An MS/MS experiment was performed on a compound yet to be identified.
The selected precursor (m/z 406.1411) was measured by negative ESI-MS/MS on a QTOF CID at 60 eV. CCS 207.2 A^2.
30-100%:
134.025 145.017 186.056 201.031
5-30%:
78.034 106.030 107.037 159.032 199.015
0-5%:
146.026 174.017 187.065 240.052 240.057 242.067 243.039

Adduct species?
[M-H]-
Exact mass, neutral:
407.1481
Formula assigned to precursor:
C22H20N3O5-
Which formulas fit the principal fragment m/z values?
201.031 C10H5N2O3-, 145.017 C8H3NO2-, 134.025 C7H4NO2-
Annotate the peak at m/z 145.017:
C8H3NO2-
Proposed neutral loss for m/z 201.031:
C12H15NO2
Top-ranked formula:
C22H21N3O5
What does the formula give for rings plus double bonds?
14
Functional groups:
amide; imide; methoxy; benzene ring
Compound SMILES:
C=CCN1C(=O)c2ccc(C(=O)N(C)CC(=O)Nc3ccc(OC)cc3)cc2C1=O
